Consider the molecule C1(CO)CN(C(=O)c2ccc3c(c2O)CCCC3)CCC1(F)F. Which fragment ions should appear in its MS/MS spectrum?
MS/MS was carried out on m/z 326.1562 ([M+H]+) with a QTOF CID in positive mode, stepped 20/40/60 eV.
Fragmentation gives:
mz | 91.0544 | 107.0494 | 117.0704 | 119.0859 | 132.0574 | 152.0888 | 175.0761 | 326.1563
int | 7.7 | 4.0 | 2.1 | 3.1 | 3.1 | 9.3 | 100.0 | 18.9
ion | C7H7+ | C7H7O+ | C9H9+ | C9H11+ | C9H8O+ | C6H12F2NO+ | - | C17H22F2NO3+
CCS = 171.9
